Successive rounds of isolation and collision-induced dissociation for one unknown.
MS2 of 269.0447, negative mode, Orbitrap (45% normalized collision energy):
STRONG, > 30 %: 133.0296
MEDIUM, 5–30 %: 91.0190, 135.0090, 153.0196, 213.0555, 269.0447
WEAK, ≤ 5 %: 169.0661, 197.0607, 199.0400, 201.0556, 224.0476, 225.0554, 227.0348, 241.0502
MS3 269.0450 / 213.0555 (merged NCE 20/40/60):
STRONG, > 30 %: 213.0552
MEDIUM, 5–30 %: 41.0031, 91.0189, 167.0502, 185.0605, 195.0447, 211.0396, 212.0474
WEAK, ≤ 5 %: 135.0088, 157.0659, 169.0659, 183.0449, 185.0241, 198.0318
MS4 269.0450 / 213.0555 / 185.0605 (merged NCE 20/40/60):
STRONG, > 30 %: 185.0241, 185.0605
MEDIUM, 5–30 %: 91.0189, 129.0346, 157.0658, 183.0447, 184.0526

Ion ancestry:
C15H9O5-, minus C2O2 gives C13H9O3-, minus CO gives C12H9O2-
adduct: [M-H]-
formula: C15H10O5
class: Flavones
np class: Shikimates and Phenylpropanoids > Flavonoids
smiles: c1(-c2cc(=O)c3ccc(O)cc3o2)ccc(O)c(O)c1
name: 7,3',4'-Trihydroxyflavone
